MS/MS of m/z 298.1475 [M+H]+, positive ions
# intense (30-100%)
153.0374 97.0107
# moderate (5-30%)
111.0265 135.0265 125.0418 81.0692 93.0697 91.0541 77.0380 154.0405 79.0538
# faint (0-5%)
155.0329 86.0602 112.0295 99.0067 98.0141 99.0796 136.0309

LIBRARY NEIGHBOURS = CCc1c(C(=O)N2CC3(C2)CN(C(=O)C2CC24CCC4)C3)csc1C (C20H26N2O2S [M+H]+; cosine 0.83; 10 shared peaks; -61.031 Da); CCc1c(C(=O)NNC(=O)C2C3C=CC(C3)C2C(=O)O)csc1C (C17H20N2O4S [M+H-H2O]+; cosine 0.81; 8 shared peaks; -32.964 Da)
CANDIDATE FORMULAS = C15H23NO3S (+1.2 ppm), C12H22ClF2N3O (-5.8 ppm), C11H25ClN3O2P (+9.9 ppm); 21 CHNOPSFCl formulas within 10 ppm
FORMULA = C15H23NO3S
FRAGMENTS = 153.0374 C8H9OS+, 135.0265 C8H7S+, 125.0418 C7H9S+, 111.0265 C6H7S+, 97.0107 C5H5S+, 93.0697 C7H9+, 91.0541 C7H7+, 81.0692 C6H9+
SMILES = s1cccc1CCCC(=O)NC1(CCO)CCOCC1
INSTRUMENT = Bruker timsTOF Pro 2
COLLISION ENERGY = 40 eV
CCS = 162.4
